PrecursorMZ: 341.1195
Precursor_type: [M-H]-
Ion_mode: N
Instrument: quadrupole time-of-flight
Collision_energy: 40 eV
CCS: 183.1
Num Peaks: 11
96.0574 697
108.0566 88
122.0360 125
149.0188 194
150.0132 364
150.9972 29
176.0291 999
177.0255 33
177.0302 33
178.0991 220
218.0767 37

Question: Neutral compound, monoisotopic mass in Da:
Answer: 342.1263
Question: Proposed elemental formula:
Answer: C16H18N6OS
Question: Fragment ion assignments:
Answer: 218.0767 C11H12N3S-, 178.0991 C9H12N3O-, 176.0291 C8H6N3S-, 150.0132 C6H4N3S-, 149.0188 C7H5N2S-, 122.0360 C5H4N3O-, 108.0566 C5H6N3-, 96.0574 C4H6N3-
Question: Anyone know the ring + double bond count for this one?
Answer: 11
Question: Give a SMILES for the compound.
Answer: Cc1cc(NC(=O)C2CCCN(c3ncnc4sccc34)C2)[nH]n1
